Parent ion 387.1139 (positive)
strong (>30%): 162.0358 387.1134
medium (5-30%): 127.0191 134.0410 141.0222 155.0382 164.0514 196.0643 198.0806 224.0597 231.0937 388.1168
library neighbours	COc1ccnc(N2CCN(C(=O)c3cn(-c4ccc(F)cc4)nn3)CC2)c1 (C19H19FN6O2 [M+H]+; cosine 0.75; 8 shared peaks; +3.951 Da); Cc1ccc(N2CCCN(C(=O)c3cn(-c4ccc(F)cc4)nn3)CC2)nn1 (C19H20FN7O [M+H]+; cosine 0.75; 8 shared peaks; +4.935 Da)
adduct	[M+H]+
formula	C18H16ClFN6O
fragments	224.0597 C10H11ClN3O+
smiles	O=C(c1cn(-c2ccc(F)cc2)nn1)N1CCN(c2ccncc2Cl)CC1
instrument	Bruker timsTOF Pro 2
collision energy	stepped 20/40/60 eV
ccs	197.0
